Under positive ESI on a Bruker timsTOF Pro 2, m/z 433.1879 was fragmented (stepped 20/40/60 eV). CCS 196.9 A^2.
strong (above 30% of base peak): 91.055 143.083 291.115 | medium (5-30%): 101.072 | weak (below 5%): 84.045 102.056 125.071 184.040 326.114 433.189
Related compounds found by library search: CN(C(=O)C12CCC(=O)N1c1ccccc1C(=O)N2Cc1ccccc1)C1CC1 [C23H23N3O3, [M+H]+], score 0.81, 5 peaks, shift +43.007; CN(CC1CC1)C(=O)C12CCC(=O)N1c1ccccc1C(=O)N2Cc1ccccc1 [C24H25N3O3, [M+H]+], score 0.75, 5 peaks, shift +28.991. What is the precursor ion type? [M+H]+. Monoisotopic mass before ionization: 432.1798. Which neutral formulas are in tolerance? C14H28ClF3N8S (+1.8 ppm), C24H24N4O4 (+2.0 ppm), C14H25FN10O3S (-2.2 ppm), C14H30FN4O8P (+4.8 ppm), C19H22F2N8O2 (-6.4 ppm); 171 CHNOPSFCl formulas within 10 ppm. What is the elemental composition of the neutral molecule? C24H24N4O4. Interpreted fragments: 291.115 C18H15N2O2+, 143.083 C6H11N2O2+, 101.072 C4H9N2O+, 91.055 C7H7+. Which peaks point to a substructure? 91.055 = benzyl/tropylium. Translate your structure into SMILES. c12ccccc1N1C(=O)CCC1(C(=O)NC1CN(C(C)=O)C1)N(Cc1ccccc1)C2=O.
